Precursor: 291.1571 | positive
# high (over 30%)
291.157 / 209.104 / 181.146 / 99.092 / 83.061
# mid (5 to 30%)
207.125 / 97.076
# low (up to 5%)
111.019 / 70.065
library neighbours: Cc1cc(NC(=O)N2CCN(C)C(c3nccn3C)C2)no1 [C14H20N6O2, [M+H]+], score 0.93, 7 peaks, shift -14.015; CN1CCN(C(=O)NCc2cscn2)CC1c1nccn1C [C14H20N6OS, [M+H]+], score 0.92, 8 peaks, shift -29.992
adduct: [M+H]+
neutral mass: 290.1491
candidate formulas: C12H22F4O3 (-2.4 ppm), C13H18N6O2 (+2.4 ppm), C8H18F4N6O (+6.9 ppm), C14H27O2PS (+9.9 ppm); 21 CHNOPSFCl formulas within 10 ppm
formula: C13H18N6O2
fragments: 209.104 C9H13N4O2+, 181.146 C9H17N4+, 83.061 C4H7N2+
groups: tertiary amine, urea, piperazine, imidazole
smiles: CN1CCN(C(=O)Nc2ccon2)CC1c1nccn1C
instrument: Bruker timsTOF Pro 2
collision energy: 20 eV
ccs: 161.0
